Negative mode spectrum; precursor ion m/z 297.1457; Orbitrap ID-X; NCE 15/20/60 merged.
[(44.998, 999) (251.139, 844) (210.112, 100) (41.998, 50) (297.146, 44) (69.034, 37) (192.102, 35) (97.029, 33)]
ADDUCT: [M+HCOO]-
FORMULA: C13H20N2O3
FRAGMENTS: 251.139 C13H19N2O3-, 210.112 C11H16NO3-, 192.102 C11H14NO2-, 97.029 C5H5O2-, 69.034 C4H5O-, 41.998 CNO-
DIAGNOSTIC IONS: 41.998 = cyanate
SMILES: Cc1noc(C)c1CC(=O)NC1(CO)CCCC1
